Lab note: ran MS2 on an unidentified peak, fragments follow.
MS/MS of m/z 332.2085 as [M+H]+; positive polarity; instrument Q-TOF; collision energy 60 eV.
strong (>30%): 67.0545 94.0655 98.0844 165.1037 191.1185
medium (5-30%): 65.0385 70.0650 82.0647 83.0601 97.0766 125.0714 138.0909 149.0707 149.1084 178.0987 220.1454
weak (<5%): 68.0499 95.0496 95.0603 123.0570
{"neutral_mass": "331.2008", "precursor_ion": "C17H26N5O2+", "fragments": "191.1185 C11H15N2O+, 94.0655 C6H8N+, 67.0545 C5H7+", "formula": "C17H25N5O2", "rdbe": "8", "groups": "amide, tertiary amine, nitrile, piperazine", "smiles": "CC(C)c1noc(CN2CCN(C(=O)C3(C#N)CCCC3)CC2)n1"}
